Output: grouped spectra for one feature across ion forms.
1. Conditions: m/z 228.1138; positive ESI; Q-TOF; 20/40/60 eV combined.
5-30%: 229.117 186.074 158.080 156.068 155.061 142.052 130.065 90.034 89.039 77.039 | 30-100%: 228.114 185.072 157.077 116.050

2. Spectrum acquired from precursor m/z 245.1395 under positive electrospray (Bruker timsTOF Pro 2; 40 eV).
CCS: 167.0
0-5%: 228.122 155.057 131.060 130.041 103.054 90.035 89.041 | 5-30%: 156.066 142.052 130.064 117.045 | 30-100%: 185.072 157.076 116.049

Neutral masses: 244.1331 from 228.1138 as [M+H-NH3]+, 244.1322 from 245.1395 as [M+H]+.
FORMULA: C13H16N4O
FRAGMENTS: from the [M+H-NH3]+ precursor, 185.072 C11H9N2O+; 157.077 C10H9N2+; 130.065 C9H8N+; 116.050 C8H6N+; 89.039 C7H5+
SMILES: Cc1ccn(-c2cccc(C(=O)NCCN)c2)n1
